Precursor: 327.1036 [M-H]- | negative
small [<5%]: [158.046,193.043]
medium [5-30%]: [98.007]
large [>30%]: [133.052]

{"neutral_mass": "328.1106", "formula": "C15H16N6OS", "fragments": "133.052 C6H5N4-, 98.007 C4H4NS-", "smiles": "Cc1csc(C(NC(=O)Nc2nnc3ccccn23)C2CC2)n1", "name": "3-[cyclopropyl(4-methyl-1,3-thiazol-2-yl)methyl]-1-{[1,2,4]triazolo[4,3-a]pyridin-3-yl}urea", "instrument": "Bruker timsTOF Pro 2", "collision_energy": "40 eV", "ccs": "184.8"}
